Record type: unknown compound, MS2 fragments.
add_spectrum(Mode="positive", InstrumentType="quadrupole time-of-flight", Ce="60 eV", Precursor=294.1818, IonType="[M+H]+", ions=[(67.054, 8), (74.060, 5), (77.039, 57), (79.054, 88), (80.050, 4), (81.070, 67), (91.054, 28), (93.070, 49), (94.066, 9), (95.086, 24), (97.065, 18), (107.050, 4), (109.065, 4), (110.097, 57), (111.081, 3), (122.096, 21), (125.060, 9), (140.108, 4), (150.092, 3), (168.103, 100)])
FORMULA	C15H23N3O3
SMILES	CCCCc1noc(CN2CC3CCCC3(C(=O)O)C2)n1
NAME	(3aS,6aR)-2-[(3-butyl-1,2,4-oxadiazol-5-yl)methyl]-octahydrocyclopenta[c]pyrrole-3a-carboxylic acid
